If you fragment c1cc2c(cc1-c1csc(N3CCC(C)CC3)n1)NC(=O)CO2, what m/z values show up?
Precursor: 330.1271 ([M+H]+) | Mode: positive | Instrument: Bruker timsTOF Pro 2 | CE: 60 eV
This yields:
121.0115 (82), 134.0604 (37), 136.0225 (40), 149.0064 (86), 162.0563 (33), 163.0303 (34), 164.0172 (39), 174.0557 (44), 175.0333 (42), 178.0338 (34), 191.0275 (30), 203.0283 (100), 204.0367 (49), 218.0396 (35), 232.0545 (60), 260.0493 (61)
